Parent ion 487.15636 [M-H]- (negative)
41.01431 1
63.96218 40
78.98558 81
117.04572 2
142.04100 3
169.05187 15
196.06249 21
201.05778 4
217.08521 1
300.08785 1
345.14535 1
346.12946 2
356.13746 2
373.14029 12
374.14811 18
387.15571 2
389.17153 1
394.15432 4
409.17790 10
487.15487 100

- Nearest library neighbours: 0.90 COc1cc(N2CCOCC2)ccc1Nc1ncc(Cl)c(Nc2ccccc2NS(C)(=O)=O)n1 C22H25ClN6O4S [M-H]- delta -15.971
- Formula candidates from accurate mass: C33H20N4O (-0.2 ppm), C22H25FN6O4S (-1.2 ppm), C12H29ClF4N10S2 (-1.3 ppm), C22H31ClFN2O5P (-1.4 ppm); 182 CHNOPSFCl formulas within 5 ppm
- What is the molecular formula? C22H25FN6O4S
- Precursor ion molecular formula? C22H24FN6O4S-
- Assign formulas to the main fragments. 409.17790 C21H22FN6O2-; 196.06249 C10H6N5-; 78.98558 CH3O2S-; 63.96218 O2S-
- Give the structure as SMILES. COc1cc(N2CCOCC2)ccc1Nc1ncc(F)c(Nc2ccccc2NS(C)(=O)=O)n1
- Instrument: Orbitrap ID-X, MSn scans merged into one pseudo-MS2
- Collision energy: stepped or merged NCE 20/40/45/60
